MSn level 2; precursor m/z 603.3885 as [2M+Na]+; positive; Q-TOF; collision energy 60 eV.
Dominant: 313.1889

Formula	C17H26N2O2
